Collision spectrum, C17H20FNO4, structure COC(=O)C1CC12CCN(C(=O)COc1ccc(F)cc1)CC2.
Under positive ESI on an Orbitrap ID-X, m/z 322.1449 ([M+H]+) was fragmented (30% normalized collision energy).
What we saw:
Ion m/z;Intensity
44.0495;4
93.0698;7
109.0647;26
120.0809;5
121.0647;9
125.0397;14
125.0835;5
138.0914;42
150.0914;15
166.0665;13
168.1021;13
178.0865;100
182.0614;11
262.1242;27
290.1196;13
322.1451;5
